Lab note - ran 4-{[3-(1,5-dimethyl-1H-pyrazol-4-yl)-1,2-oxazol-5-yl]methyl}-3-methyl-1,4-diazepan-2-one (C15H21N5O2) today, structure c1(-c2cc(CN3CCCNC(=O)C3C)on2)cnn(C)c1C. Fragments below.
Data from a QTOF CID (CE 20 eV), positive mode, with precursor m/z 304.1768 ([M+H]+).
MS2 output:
(113.1081,2) <C6H13N2+> | (148.0876,24) <C8H10N3+> | (176.0825,4) <C9H10N3O+> | (219.1248,11) <C11H15N4O+> | (233.1404,100) <C12H17N4O+> | (276.1825,25) <C14H22N5O+> | (304.1780,5) <C15H22N5O2+>
CCS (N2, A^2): 180.4
